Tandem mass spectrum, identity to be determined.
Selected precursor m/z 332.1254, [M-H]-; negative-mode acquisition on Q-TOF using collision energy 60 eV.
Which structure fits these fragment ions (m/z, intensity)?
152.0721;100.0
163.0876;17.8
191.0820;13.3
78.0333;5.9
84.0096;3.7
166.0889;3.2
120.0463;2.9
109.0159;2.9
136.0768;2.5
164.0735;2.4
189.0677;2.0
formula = C16H19N3O5
name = 3-[2-(1,3-dioxo-octahydro-1H-isoindol-2-yl)acetyl]-1-[(furan-2-yl)methyl]urea
smiles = O=C(CN1C(=O)C2CCCCC2C1=O)NC(=O)NCc1ccco1
